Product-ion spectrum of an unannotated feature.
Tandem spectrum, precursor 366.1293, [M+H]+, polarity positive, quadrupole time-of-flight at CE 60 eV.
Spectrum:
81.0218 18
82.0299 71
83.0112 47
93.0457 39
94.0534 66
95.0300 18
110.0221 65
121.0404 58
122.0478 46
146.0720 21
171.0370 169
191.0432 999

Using [M+H]+, the arithmetic 366.1293 - 1.0073 gives 365.1220 Da for M.
Accurate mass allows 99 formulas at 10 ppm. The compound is C15H14F3N7O (+2.3 ppm, 11 rings plus double bonds).
Subformula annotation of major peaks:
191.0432 C7H6F3N2O+, loss of C8H9N5
171.0370 C7H5F2N2O+, loss of C8H10FN5
121.0404 C6H5N2O+, loss of C9H10F3N5
83.0112 C2H2F3+, loss of C13H13N7O
Final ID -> n1c(C)c(C(=O)Nc2cccc(-n3nnnc3C)c2)cn1CC(F)(F)F | C15H14F3N7O
